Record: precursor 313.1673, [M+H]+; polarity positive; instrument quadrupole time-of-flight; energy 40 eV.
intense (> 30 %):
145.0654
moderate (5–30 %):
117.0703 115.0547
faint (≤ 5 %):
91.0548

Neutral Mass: 312.1586
Formula: C17H20N4O2
Smiles: N1(C(=O)c2ccc3c(c2)CCC3)CCOC(c2nc(C)n[nH]2)C1
